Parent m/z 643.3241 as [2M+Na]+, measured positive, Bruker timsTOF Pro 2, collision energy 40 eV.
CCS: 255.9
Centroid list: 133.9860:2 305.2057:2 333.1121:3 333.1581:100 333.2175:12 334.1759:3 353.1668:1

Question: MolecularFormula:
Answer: C19H22N2O2
Question: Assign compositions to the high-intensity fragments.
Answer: 333.1581 C19H22N2NaO2+
